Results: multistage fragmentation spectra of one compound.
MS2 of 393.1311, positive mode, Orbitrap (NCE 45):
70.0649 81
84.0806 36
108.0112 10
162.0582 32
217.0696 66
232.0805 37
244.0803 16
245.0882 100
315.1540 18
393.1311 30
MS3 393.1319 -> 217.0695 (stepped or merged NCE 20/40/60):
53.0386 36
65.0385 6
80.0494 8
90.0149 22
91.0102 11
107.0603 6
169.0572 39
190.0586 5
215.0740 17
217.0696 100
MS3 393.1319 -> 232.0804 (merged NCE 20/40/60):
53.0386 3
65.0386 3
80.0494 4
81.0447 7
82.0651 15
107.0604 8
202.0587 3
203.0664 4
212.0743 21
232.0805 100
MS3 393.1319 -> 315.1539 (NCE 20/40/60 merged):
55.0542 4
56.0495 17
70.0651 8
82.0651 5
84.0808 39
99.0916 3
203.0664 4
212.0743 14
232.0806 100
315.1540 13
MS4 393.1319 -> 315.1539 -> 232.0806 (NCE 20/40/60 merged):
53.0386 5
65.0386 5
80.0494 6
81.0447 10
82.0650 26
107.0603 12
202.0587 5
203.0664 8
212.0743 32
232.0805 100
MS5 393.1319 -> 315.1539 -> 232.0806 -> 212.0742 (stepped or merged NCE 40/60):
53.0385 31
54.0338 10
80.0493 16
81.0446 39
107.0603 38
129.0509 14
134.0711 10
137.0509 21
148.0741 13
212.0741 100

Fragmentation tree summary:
C14H20F3N6O2S+ -(C6H12N2O2S)-> C8H8F3N4+
C14H20F3N6O2S+ -(C6H11NO2S)-> C8H9F3N5+
C14H20F3N6O2S+ -(CH2O2S)-> C13H18F3N6+ -(C5H9N)-> C8H9F3N5+ -(FH)-> C8H8F2N5+
Adduct: [M+H]+
Formula: C14H19F3N6O2S
Smiles: Cc1c(NCC2CCCN2S(C)(=O)=O)nn2c(C(F)(F)F)nnc2c1C
